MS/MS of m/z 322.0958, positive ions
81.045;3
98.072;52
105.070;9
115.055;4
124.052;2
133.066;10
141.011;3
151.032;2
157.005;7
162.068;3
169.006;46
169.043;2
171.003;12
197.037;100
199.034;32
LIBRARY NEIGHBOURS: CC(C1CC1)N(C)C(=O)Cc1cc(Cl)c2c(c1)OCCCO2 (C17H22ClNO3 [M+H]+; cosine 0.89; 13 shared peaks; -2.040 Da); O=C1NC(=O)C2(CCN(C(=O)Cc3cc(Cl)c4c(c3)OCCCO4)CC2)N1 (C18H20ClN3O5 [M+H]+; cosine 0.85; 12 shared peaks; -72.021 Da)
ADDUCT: [M+H]+
NEUTRAL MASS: 321.0880
FORMULA: C15H16ClN3O3
FRAGMENTS: 197.037 C10H10ClO2+, 169.006 C8H6ClO2+, 98.072 C4H8N3+
SMILES: Cn1ccc(NC(=O)Cc2cc(Cl)c3c(c2)OCCCO3)n1
INSTRUMENT: Bruker timsTOF Pro 2
COLLISION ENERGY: 40 eV
CCS: 178.4
